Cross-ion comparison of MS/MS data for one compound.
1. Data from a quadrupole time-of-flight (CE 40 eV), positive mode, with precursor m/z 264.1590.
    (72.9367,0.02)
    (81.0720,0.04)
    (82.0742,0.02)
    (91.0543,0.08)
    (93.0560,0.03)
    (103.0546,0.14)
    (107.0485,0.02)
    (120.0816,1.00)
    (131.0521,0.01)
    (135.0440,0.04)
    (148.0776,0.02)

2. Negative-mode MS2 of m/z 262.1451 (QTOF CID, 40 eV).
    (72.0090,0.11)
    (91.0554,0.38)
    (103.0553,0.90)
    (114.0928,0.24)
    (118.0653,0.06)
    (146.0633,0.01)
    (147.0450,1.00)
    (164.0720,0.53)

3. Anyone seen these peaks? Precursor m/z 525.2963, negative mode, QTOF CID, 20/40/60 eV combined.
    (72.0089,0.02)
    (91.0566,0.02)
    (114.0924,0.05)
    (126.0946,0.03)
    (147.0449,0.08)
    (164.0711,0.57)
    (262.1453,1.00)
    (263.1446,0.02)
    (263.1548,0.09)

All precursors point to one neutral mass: 263.1517 from 264.1590 as [M+H]+, 263.1524 from 262.1451 as [M-H]-, 263.1518 from 525.2963 as [2M-H]-.
formula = C15H21NO3
fragments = from the [2M-H]- precursor, 262.1453 C15H20NO3-, 164.0711 C9H10NO2-, 147.0449 C9H7O2-, 114.0924 C6H12NO-
smiles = CC(C)CCC(=O)NC(Cc1ccccc1)C(=O)O
